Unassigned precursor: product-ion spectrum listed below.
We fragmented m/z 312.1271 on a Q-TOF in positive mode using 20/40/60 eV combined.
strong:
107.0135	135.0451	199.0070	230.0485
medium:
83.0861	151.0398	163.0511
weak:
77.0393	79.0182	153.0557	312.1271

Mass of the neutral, [M+H]+ basis: 312.1271 - 1.0073 = 311.1198 Da
34 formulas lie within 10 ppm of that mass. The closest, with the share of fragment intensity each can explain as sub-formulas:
C14H19FN3O2P -0.2 ppm, 97%
C13H15F2N5O2 +1.4 ppm, 100%
C15H21NO4S +2.2 ppm, 98%
C8H16ClF2N9 +4.2 ppm, 96%
Peak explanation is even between C15H21NO4S and C13H15F2N5O2. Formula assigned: C15H21NO4S (+2.2 ppm, RDBE 6).
MS2 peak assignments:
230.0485 C9H12NO4S+, loss of C6H10
199.0070 C8H7O4S+, loss of C7H15N
135.0451 C8H7O2+, loss of C7H15NO2S
107.0135 C6H3O2+, loss of C9H19NO2S
83.0861 C6H11+, loss of C9H11NO4S
Explained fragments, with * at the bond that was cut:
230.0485 *N(C)S(=O)(=O)c1ccc2c(c1)OCCO2
199.0070 *S(=O)(=O)c1ccc2c(c1)OCCO2
135.0451 *c1ccc2c(c1)OCCO2
83.0861 *C1CC(C)(C)C1
The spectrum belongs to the C15H21NO4S compound CN(C1CC(C)(C)C1)S(=O)(=O)c1ccc2c(c1)OCCO2.
